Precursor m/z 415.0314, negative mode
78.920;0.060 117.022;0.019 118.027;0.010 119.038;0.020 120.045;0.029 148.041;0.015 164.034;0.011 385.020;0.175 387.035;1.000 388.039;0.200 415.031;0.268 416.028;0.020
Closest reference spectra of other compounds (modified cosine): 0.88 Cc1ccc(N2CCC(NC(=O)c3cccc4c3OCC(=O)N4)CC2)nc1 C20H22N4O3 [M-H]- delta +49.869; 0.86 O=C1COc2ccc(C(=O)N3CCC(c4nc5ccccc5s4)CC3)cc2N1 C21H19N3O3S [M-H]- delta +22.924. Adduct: [M-H]-. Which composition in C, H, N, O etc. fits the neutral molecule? C19H17BrN2O4. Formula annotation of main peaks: 387.035 C18H16BrN2O3-, 385.020 C18H14BrN2O3-, 78.920 Br-. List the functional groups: amide; lactam; benzene ring; morpholine; aryl bromide. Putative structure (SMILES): O=C1COc2ccc(C(=O)N3CCOC(c4ccc(Br)cc4)C3)cc2N1. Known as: 6-[2-(4-bromophenyl)morpholine-4-carbonyl]-3,4-dihydro-2H-1,4-benzoxazin-3-one. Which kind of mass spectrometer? Bruker timsTOF Pro 2. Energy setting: 40 eV. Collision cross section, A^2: 194.2.
